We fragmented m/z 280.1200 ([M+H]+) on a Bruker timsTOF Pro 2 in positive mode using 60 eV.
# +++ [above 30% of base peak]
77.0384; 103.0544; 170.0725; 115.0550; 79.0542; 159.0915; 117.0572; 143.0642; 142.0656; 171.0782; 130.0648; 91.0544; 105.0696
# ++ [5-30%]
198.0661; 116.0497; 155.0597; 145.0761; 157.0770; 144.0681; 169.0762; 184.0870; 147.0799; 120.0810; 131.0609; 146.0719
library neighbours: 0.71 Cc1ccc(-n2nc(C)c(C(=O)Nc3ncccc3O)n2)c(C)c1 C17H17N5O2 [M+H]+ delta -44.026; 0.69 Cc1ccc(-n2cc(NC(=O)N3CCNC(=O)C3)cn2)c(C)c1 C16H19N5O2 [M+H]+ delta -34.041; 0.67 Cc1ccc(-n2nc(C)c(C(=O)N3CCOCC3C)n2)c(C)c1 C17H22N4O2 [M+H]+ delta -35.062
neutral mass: 279.1120
candidate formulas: C12H14FN5O2 (-1.5 ppm), C15H13N5O (+2.6 ppm), C11H21NO5S (-4.7 ppm), C14H17NO5 (+7.3 ppm), C12H19F2NO2S (+8.1 ppm); 21 CHNOPSFCl formulas within 10 ppm
formula: C15H13N5O
precursor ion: C15H14N5O+
fragments: 103.0544 C8H7+, 91.0544 C7H7+, 77.0384 C6H5+
diagnostic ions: 77.0384 = phenyl
smiles: Cc1cc(C)cc(-n2ncc3c(=O)n(CC#N)cnc32)c1
